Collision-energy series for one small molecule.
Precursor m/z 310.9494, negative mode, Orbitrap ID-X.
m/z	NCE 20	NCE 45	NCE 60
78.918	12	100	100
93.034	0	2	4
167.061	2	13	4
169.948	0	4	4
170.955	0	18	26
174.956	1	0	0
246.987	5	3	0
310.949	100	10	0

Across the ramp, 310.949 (C11H8BrN2O2S-) is the base peak at the low end and 78.918 (Br-) at the high end.
Name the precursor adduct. [M-H]-
Major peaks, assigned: 170.955 C5H4BrN2-; 78.918 Br-
Neutral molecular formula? C11H9BrN2O2S
What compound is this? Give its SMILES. O=S(=O)(Nc1ccc(Br)cn1)c1ccccc1
Common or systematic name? N-(5-bromopyridin-2-yl)benzenesulfonamide
